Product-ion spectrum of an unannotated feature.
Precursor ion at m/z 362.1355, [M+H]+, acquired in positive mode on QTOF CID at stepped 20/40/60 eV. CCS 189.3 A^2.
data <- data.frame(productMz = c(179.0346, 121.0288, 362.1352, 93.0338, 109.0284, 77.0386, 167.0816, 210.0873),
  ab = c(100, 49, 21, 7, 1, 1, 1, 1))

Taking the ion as [M+H]+, the neutral mass is 362.1355 - 1.0073 = 361.1282 Da.
Accurate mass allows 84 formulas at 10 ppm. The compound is C17H19N3O6 (+2.3 ppm, 10 rings plus double bonds).
Peak-by-peak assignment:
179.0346 C9H7O4+, loss of C8H13N3O2
121.0288 C7H5O2+, loss of C10H15N3O4
93.0338 C6H5O+, loss of C11H15N3O5
Observed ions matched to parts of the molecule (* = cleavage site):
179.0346 *C(=O)c1ccc(OCC(=O)O)cc1
121.0288 *Oc1ccc(C(*)=O)cc1
93.0338 *Oc1ccc(*)cc1
It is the C17H19N3O6 compound drawn as CCN1C(=O)C2CN(C(=O)c3ccc(OCC(=O)O)cc3)CCN2C1=O.
Alternative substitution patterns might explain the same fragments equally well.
